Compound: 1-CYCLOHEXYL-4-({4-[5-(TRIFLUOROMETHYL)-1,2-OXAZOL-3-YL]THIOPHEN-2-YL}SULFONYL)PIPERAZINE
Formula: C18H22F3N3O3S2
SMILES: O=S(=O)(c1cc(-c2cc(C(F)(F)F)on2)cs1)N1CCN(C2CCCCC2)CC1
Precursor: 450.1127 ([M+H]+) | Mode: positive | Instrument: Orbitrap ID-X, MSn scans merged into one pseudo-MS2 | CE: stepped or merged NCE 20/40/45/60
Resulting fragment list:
44.0494  6%; 55.0540  30%; 56.0493  20%; 57.0571  5%; 58.0649  4%; 83.0601  12%; 83.0851  15%; 84.0679  4%; 85.0757  70%; 86.0835  27%; 112.1118  6%; 149.0376  24%; 150.0007  4%; 220.0038  5%; 368.0342  25%; 450.1125  100%
